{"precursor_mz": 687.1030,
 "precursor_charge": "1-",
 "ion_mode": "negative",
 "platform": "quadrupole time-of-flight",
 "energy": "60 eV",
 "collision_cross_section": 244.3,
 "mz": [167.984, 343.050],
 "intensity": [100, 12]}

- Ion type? [2M-H]-
- Molecular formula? C13H11F3N4O2S
- Groups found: phenol, urea, benzene ring, trifluoromethyl
- Predicted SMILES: c1(O)cccc2c1CCC2NC(=O)Nc1nnc(C(F)(F)F)s1
- Name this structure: 3-(4-hydroxy-2,3-dihydro-1H-inden-1-yl)-1-[5-(trifluoromethyl)-1,3,4-thiadiazol-2-yl]urea
